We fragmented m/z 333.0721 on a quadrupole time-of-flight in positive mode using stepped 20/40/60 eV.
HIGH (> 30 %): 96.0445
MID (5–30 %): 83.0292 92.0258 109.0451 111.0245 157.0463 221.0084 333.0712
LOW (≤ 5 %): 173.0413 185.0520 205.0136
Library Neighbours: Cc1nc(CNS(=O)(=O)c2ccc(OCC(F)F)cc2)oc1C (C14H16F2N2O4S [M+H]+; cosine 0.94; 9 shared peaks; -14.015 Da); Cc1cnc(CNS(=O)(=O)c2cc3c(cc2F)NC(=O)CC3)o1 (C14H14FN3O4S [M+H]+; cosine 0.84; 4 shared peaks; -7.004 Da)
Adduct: [M+H]+
Candidate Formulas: C13H14F2N2O4S (+1.8 ppm), C8H9F5N6O3 (-2.4 ppm), C15H15ClF2O4 (+6.4 ppm); 98 CHNOPSFCl formulas within 10 ppm
Formula: C13H14F2N2O4S
Precursor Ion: C13H15F2N2O4S+
Fragments: 221.0084 C8H7F2O3S+, 157.0463 C8H7F2O+, 109.0451 C7H6F+, 96.0445 C5H6NO+, 92.0258 C6H4O+
Smiles: Cc1cnc(CNS(=O)(=O)c2ccc(OCC(F)F)cc2)o1
